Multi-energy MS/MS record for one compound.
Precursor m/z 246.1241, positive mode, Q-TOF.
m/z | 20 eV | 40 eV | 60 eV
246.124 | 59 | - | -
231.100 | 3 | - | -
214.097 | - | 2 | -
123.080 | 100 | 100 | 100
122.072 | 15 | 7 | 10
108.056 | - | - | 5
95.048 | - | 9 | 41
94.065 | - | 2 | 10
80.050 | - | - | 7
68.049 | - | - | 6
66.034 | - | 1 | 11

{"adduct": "[M+H]+", "fragments": "122.072 C6H8N3+; 95.048 C6H7O+", "formula": "C13H15N3O2", "smiles": "COc1ccc(OCc2nnc3n2CCC3)cc1", "name": "3-[(4-methoxyphenoxy)methyl]-5H,6H,7H-pyrrolo[2,1-c][1,2,4]triazole"}
